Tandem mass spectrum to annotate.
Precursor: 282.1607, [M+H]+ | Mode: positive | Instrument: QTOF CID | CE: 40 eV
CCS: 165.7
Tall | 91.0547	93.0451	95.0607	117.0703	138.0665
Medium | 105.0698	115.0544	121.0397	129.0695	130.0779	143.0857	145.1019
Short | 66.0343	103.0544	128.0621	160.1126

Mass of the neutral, [M+H]+ basis: 282.1607 - 1.0073 = 281.1534 Da
At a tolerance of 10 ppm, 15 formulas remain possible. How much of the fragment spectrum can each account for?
C14H20FN3O2 -1.9 ppm, 100%
C17H19N3O +2.2 ppm, 100%
C15H24NO2P -3.7 ppm, 59%
C10H16FN9 +7.7 ppm, 85%
C14H23N3OS -9.8 ppm, 100%
Fragment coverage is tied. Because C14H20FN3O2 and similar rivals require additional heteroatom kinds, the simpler C17H19N3O is chosen (+2.2 ppm; RDBE 10).
With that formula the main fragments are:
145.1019 C11H13+, loss of C6H7N3O
138.0665 C6H8N3O+, loss of C11H12
117.0703 C9H9+, loss of C8H11N3O
105.0698 C8H9+, loss of C9H11N3O
95.0607 C5H7N2+, loss of C12H13NO
93.0451 C5H5N2+, loss of C12H15NO
91.0547 C7H7+, loss of C10H13N3O; benzyl/tropylium
Portions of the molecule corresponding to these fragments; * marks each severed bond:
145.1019 *C(Cc1ccccc1)C1CC1
138.0665 *NC(=O)c1cnc(C)cn1
105.0698 *C(*)Cc1ccccc1
95.0607 *c1cnc(C)cn1
Annotation: Cc1cnc(C(=O)NC(Cc2ccccc2)C2CC2)cn1, C17H19N3O
